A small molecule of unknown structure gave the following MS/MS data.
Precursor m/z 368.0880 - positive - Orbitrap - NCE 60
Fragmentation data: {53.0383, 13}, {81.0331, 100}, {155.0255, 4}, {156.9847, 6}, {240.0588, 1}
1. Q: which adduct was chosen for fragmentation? [M+H]+
2. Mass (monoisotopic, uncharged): 367.0809
3. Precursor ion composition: C18H20ClFNO2S+
4. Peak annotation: 156.9847 C7H3ClFO+, 81.0331 C5H5O+, 53.0383 C4H5+
5. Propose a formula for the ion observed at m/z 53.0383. C4H5+
6. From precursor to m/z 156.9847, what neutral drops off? C11H17NOS
7. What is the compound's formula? C18H19ClFNO2S
8. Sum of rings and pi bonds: 9
9. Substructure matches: amide, thioether, benzene ring, piperidine, furan, aryl fluoride, aryl chloride
10. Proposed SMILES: O=C(c1c(F)cccc1Cl)N1CCC(CSCc2ccco2)CC1
